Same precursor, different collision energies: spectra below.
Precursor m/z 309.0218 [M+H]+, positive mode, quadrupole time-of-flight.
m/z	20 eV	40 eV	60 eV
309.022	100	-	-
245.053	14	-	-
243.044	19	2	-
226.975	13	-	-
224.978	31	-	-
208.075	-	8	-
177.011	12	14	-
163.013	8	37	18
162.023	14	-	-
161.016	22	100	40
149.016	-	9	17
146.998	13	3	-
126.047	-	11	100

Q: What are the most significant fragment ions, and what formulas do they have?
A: 245.053 C11H9N4OS+; 161.016 C10H6Cl+; 146.998 C2H3N4O2S+; 126.047 C10H6+
Q: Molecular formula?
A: C12H9ClN4O2S
Q: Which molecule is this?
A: 4-chloro-N-(4H-1,2,4-triazol-3-yl)naphthalene-1-sulfonamide
Q: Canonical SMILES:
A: O=S(=O)(Nc1nnc[nH]1)c1ccc(Cl)c2ccccc12
